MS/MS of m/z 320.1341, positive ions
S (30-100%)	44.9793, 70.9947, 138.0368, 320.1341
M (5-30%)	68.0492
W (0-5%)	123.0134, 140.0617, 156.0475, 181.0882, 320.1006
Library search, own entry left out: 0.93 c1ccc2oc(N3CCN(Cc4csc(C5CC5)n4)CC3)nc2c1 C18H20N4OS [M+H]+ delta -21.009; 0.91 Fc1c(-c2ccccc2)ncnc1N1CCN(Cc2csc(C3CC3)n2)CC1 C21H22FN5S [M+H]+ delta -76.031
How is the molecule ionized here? [M+H]+
How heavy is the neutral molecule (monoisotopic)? 319.1267
Q: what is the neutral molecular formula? C15H18FN5S
Instrument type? Orbitrap ID-X, MSn scans merged into one pseudo-MS2
CE: stepped or merged NCE 20/40/45/60
